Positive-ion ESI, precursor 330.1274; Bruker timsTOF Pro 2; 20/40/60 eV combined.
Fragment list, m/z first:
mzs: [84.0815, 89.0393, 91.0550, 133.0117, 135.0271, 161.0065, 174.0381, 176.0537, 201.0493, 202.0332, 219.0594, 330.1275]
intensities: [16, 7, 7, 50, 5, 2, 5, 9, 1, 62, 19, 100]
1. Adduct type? [M+H]+
2. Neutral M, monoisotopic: 329.1198
3. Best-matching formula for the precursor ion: C17H20N3O2S+
4. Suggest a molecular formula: C17H19N3O2S
5. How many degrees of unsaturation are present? 10
6. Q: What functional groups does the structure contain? amide, lactam, benzene ring, thiazole
7. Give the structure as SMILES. N1CCCCC(NC(=O)c2sc(C)nc2-c2ccccc2)C1=O
